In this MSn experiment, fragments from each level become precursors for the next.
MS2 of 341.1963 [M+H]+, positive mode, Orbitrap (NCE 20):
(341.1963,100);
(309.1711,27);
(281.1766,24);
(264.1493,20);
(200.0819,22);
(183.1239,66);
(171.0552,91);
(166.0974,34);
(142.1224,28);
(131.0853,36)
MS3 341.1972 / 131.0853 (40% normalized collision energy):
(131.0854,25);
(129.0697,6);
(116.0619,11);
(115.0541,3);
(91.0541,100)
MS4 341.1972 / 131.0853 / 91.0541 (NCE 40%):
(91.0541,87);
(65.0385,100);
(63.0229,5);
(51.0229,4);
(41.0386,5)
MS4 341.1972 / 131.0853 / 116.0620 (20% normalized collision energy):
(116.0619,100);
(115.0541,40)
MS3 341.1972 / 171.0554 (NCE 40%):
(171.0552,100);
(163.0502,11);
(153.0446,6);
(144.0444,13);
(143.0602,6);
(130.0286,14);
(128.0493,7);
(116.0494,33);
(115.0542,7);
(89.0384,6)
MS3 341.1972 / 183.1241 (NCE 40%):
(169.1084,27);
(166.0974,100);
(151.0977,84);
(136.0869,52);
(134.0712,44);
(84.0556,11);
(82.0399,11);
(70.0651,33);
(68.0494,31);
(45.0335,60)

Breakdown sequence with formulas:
C19H25N4O2+, minus C9H14N4O2 gives C10H11+, minus C3H4 gives C7H7+
C19H25N4O2+, minus C9H14N4O2 gives C10H11+, minus CH3 gives C9H8+
C19H25N4O2+, minus C11H10O gives C8H15N4O+
formula: C19H24N4O2
smiles: COCc1nc2n(n1)CCCC2NC(=O)C(c1ccccc1)C1CC1
